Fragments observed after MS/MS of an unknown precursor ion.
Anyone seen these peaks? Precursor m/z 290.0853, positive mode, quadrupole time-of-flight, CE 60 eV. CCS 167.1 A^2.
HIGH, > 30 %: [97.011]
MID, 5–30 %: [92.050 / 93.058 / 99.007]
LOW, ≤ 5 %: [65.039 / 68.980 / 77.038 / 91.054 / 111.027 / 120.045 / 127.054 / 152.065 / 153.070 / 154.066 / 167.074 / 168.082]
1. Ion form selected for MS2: [M+H]+
2. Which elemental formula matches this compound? C15H15NO3S
3. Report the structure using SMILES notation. COC(=O)c1cccc(NC(=O)CCc2cccs2)c1
4. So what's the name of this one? methyl 3-[3-(thiophen-2-yl)propanamido]benzoate
